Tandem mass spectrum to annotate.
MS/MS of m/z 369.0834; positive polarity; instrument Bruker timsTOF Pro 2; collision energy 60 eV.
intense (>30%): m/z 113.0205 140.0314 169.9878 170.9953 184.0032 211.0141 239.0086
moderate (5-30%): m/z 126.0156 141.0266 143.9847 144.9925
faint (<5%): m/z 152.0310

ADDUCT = [M+H]+
FORMULA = C15H14F2N4O3S
SMILES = C(N)(=O)C1CN(C(=O)c2csc(Nc3cc(F)cc(F)c3)n2)CCO1
